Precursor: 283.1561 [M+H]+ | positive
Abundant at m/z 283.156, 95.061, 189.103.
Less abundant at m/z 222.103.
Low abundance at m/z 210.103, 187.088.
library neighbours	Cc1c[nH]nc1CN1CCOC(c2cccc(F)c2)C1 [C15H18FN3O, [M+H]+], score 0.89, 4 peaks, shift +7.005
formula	C16H18N4O
groups	tertiary amine; nitrile; benzene ring; morpholine; pyrazole
smiles	Cc1c[nH]nc1CN1CCOC(c2cccc(C#N)c2)C1
instrument	Bruker timsTOF Pro 2
collision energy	20 eV
ccs	174.7
